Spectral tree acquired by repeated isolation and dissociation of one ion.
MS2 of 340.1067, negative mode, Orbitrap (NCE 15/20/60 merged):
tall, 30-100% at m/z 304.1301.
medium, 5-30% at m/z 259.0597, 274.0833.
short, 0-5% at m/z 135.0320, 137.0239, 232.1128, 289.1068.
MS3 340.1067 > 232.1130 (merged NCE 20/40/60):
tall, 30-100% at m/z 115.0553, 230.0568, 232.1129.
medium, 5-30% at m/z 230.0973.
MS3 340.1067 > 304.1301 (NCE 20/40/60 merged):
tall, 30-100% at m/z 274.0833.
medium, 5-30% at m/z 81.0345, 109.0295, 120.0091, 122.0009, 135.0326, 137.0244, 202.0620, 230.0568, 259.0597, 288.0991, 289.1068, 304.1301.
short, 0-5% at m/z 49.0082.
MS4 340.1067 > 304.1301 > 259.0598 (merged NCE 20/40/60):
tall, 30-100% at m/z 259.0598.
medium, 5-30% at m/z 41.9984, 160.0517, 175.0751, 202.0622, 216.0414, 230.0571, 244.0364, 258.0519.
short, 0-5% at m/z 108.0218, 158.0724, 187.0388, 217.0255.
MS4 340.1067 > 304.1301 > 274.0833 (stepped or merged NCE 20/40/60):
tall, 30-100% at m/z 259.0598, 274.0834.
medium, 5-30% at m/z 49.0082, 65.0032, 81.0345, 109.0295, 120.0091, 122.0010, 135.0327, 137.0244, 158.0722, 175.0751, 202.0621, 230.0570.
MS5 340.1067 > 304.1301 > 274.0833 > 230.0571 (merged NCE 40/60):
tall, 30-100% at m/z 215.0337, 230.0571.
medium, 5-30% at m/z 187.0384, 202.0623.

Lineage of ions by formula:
C15H19ClN3O4- -(ClH)-> C15H18N3O4- -(C3H9)-> C12H9N3O4-
C15H19ClN3O4- -(ClH)-> C15H18N3O4- -(C2H6)-> C13H12N3O4-
Adduct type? [M+Cl]-. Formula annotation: C15H19N3O4. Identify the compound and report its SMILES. Cn1nc(C)cc1NC(=O)c1cc(OC)c(OC)c(OC)c1.
